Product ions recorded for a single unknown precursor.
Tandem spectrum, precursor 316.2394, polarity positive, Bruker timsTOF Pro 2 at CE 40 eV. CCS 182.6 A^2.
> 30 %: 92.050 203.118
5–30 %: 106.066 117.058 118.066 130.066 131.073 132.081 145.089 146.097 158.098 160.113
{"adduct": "[M+H]+", "formula": "C19H29N3O", "smiles": "CC(C)CC1CC1NC(=O)N1CCC(Cc2cccnc2)CC1", "name": "rac-N-[(1R,2R)-2-(2-methylpropyl)cyclopropyl]-4-[(pyridin-3-yl)methyl]piperidine-1-carboxamide"}
